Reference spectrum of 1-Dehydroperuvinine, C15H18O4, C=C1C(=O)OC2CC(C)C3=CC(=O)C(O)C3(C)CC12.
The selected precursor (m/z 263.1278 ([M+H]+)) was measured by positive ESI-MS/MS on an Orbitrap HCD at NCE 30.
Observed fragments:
* 43.018 -- 26.8
* 157.066 -- 2.4
* 161.096 -- 7.1
* 174.068 -- 2.8
* 185.096 -- 2.1
* 189.091 -- 13.6
* 191.071 -- 5.8
* 205.087 -- 5.4
* 206.094 -- 100.0
* 221.118 -- 53.6
* 231.138 -- 2.2
* 233.082 -- 6.6
* 245.117 -- 5.0
* 263.128 -- 8.2
